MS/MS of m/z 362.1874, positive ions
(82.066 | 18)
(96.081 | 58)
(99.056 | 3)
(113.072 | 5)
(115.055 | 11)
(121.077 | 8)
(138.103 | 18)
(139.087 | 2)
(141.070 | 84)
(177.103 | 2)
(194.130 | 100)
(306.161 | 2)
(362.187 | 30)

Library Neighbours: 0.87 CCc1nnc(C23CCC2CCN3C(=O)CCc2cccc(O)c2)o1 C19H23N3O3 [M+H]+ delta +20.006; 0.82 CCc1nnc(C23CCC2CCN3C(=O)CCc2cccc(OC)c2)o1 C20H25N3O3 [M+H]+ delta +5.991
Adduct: [M+H]+
Formula: C22H23N3O2
Fragments: 194.130 C10H16N3O+, 141.070 C11H9+, 138.103 C7H12N3+, 121.077 C7H9N2+, 96.081 C6H10N+
Groups: amide; benzene ring; pyrrolidine
Smiles: CCc1nnc(C23CCC2CCN3C(=O)Cc2cccc3ccccc23)o1
Instrument: Bruker timsTOF Pro 2
Collision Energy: stepped 20/40/60 eV
Ccs: 186.3
